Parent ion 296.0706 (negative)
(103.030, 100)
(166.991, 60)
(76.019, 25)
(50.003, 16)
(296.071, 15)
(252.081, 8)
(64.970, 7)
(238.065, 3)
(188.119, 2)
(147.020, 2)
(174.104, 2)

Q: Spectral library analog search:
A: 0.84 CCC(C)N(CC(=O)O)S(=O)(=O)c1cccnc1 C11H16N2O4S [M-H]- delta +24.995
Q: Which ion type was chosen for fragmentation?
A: [M-H]-
Q: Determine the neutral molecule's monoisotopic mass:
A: 297.0783
Q: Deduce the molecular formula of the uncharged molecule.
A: C12H15N3O4S
Q: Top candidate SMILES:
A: CC(C)CN(CC(=O)O)S(=O)(=O)c1cncc(C#N)c1
Q: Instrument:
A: Orbitrap ID-X, MSn scans merged into one pseudo-MS2
Q: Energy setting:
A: stepped or merged NCE 15/20/30/40/60
